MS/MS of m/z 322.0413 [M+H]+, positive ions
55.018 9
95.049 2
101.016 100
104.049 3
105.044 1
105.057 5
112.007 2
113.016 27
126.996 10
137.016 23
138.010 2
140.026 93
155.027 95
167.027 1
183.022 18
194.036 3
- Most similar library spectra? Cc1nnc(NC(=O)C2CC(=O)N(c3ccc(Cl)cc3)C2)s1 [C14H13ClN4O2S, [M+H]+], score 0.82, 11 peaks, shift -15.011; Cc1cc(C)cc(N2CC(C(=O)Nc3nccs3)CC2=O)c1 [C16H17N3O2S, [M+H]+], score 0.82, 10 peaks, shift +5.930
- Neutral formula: C14H12ClN3O2S
- In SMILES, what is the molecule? O=C(Nc1nccs1)C1CC(=O)N(c2cccc(Cl)c2)C1
- MS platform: Orbitrap ID-X
- Energy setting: NCE 60
